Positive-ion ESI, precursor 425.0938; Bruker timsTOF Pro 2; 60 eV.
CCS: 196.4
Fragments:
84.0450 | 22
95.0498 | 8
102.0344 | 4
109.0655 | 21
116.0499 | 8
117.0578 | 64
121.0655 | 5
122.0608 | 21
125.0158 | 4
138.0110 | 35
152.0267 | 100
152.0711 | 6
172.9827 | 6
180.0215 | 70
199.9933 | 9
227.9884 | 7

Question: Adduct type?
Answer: [M+H]+
Question: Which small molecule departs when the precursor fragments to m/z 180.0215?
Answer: C10H15NO4S
Question: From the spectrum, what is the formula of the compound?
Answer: C19H21ClN2O5S
Question: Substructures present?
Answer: lactam, sulfonamide, benzene ring, morpholine, furan, aryl chloride
Question: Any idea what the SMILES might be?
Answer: CCc1ccc(C2COCCN2S(=O)(=O)c2cc3c(cc2Cl)CCC(=O)N3)o1
